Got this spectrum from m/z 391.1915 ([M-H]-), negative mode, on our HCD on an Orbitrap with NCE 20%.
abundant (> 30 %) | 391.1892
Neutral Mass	392.1988
Candidate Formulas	C25H28O4 (0.0 ppm), C11H31ClFN8O2P (+1.9 ppm), C17H33Cl2F3N2 (+3.8 ppm), C18H30F6S (+3.9 ppm); 39 CHNOPSFCl formulas within 5 ppm
Formula	C25H28O4
Precursor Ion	C25H27O4-
Rdbe	12
